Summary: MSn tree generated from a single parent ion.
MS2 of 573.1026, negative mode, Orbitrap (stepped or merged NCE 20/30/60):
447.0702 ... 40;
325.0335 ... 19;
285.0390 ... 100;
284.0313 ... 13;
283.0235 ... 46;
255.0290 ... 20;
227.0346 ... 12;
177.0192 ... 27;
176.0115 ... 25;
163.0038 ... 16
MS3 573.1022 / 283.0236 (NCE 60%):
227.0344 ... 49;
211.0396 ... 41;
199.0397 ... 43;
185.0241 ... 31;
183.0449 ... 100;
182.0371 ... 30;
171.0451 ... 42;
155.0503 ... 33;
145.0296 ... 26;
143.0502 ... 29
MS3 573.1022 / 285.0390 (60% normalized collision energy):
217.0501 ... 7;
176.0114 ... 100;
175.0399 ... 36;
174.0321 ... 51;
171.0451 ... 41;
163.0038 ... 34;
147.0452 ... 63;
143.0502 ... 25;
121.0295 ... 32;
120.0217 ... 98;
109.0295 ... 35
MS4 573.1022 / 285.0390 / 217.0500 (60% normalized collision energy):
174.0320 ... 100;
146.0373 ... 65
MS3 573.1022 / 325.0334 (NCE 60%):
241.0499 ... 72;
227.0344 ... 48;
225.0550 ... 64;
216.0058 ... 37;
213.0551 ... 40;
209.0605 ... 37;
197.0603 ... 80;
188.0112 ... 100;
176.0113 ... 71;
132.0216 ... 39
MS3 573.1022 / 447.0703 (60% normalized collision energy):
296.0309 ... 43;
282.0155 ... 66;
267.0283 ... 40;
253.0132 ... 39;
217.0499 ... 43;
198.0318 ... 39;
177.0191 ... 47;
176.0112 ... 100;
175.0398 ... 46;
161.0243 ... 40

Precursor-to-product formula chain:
C30H21O12-, minus C15H14O6 gives C15H7O6-
C30H21O12-, minus C15H12O6 gives C15H9O6-, minus C3O2 gives C12H9O4-
C30H21O12-, minus C13H12O5 gives C17H9O7-
C30H21O12-, minus C6H6O3 gives C24H15O9-
Adduct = [M-H]-
Formula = C30H22O12
Smiles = O=C1Oc2cc(O)c3c(c2C12c1c(O)cc(O)cc1OC2c1ccc(O)c(O)c1)OC(c1ccc(O)c(O)c1)C(O)C3
